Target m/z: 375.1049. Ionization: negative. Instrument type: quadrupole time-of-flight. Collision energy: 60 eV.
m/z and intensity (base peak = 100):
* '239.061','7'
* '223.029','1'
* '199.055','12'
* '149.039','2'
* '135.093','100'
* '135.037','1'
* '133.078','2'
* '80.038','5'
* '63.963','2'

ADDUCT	[M-H]-
NEUTRAL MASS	376.1118
FORMULA	C16H17FN6O2S
NAME	N-[1-(4-fluorophenyl)-1H-1,2,4-triazol-3-yl]-5-methyl-5H,6H,7H,8H-imidazo[1,2-a]pyridine-2-sulfonamide
SMILES	CC1CCCc2nc(S(=O)(=O)Nc3ncn(-c4ccc(F)cc4)n3)cn21
